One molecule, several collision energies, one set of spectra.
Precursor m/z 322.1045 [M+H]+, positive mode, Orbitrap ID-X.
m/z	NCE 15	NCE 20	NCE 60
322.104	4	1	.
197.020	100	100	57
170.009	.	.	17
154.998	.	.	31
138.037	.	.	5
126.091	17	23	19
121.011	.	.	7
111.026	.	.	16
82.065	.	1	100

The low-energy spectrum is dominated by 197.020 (C8H9N2S2+), the high-energy spectrum by 82.065 (C5H8N+).
{"fragments": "197.020 C8H9N2S2+, 126.091 C7H12NO+, 82.065 C5H8N+", "formula": "C15H19N3OS2", "smiles": "Cc1ccc(-c2csc(NC(=O)CCC3CCNC3)n2)s1"}
